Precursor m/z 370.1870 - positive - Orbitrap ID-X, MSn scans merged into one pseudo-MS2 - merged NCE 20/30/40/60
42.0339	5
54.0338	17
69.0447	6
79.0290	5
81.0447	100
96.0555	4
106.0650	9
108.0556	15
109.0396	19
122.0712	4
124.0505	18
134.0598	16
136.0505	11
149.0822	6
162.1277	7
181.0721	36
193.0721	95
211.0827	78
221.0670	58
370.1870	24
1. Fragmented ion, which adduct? [M+H]+
2. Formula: C19H23N5O3
3. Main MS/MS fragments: 221.0670 C9H9N4O3+, 193.0721 C8H9N4O2+, 181.0721 C7H9N4O2+, 134.0598 C8H8NO+, 106.0650 C7H8N+
4. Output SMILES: c12ncn(CC(=O)Nc3ccc(C(C)CC)cc3)c1c(=O)n(C)c(=O)n2C
